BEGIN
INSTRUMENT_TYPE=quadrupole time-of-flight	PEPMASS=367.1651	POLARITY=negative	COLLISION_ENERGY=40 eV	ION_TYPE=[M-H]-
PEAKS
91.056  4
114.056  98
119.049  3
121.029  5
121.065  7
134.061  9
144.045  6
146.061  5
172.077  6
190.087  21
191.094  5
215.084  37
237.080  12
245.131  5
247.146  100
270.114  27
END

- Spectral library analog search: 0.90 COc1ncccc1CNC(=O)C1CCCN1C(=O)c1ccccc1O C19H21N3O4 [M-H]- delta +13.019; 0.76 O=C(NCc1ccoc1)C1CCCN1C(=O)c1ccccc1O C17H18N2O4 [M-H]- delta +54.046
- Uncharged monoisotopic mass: 368.1736
- Formula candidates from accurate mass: C21H24N2O4 (-3.3 ppm), C13H26ClFN6O3 (-4.1 ppm), C25H21FN2 (+9.5 ppm); 68 CHNOPSFCl formulas within 10 ppm
- Empirical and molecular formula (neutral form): C21H24N2O4
- Main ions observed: 247.146 C14H19N2O2-; 215.084 C12H11N2O2-; 190.087 C11H12NO2-
- Annotation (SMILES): COc1cc(C)ccc1CNC(=O)C1CCCN1C(=O)c1ccccc1O
- Identity: 1-(2-hydroxybenzoyl)-N-[(2-methoxy-4-methylphenyl)methyl]pyrrolidine-2-carboxamide
